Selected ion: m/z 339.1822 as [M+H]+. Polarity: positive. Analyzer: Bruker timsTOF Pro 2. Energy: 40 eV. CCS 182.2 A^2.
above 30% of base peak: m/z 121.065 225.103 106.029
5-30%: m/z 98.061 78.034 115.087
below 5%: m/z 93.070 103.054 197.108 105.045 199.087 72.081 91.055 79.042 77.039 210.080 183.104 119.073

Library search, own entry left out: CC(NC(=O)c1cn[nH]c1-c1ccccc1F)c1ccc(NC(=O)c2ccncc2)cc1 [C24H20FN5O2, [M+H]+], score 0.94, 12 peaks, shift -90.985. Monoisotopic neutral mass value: 338.1743. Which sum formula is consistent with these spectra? C19H22N4O2. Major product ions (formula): 225.103 C14H13N2O+, 106.029 C6H4NO+, 98.061 C5H8NO+. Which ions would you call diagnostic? 91.055 = benzyl/tropylium. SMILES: CC(NC(=O)N1CCCC1)c1ccc(NC(=O)c2ccncc2)cc1.
